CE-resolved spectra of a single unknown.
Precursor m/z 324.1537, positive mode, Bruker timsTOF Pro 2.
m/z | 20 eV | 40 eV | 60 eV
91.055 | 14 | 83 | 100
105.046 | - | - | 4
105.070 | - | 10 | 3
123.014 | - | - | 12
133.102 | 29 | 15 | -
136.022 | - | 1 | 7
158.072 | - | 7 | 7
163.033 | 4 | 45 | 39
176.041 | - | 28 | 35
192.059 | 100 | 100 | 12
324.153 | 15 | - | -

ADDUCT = [M+H]+
FRAGMENTS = 192.059 C9H10N3S+, 176.041 C9H8N2S+, 163.033 C8H7N2S+, 133.102 C10H13+
FORMULA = C19H21N3S
SMILES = CCC(C)(NCc1cnc(-c2cccnc2)s1)c1ccccc1
